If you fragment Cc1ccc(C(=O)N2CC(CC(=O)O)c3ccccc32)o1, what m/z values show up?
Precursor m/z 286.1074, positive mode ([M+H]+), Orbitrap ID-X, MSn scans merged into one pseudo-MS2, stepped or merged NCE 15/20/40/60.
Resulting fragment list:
s (above 30% of base peak):
286.1075 [C16H16NO4+],118.0650 [C8H8N+],109.0282 [C6H5O2+]
m (5-30%):
226.0863 [C14H12NO2+],160.0756 [C10H10NO+],91.0541 [C7H7+],65.0385 [C5H5+],53.0385 [C4H5+]
